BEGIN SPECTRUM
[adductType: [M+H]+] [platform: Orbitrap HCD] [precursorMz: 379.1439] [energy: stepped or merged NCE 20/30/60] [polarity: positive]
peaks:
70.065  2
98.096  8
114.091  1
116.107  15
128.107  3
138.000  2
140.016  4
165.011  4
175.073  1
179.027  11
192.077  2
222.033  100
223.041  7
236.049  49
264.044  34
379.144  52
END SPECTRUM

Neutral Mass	378.1362
Formula	C17H22N4O4S
Rdbe	9
Smiles	CC1CN(C(=O)CSc2ccnc3c2c(=O)n(C)c(=O)n3C)CC(C)O1
